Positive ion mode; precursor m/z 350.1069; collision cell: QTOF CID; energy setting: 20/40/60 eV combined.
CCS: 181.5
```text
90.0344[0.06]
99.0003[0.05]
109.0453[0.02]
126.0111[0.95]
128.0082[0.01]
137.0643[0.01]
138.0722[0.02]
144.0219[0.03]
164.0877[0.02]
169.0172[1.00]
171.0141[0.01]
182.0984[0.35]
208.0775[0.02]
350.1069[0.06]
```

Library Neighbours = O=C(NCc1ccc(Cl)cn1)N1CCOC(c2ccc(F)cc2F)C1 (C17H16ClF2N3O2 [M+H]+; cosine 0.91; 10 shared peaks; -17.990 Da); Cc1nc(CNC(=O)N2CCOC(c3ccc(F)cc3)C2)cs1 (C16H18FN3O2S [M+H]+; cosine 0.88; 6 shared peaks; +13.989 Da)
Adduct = [M+H]+
Formula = C17H17ClFN3O2
Rdbe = 10
Smiles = O=C(NCc1ccc(Cl)cn1)N1CCOC(c2cccc(F)c2)C1
